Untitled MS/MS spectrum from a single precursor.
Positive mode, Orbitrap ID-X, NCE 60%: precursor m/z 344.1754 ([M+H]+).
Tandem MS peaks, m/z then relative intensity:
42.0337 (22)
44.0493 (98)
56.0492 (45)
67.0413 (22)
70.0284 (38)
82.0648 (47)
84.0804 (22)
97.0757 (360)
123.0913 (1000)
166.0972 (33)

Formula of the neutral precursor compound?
C14H25N5O3S
Output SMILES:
n1(C)ncc(C(C)NC(=O)NC2CCN(S(C)(=O)=O)CC2)c1C
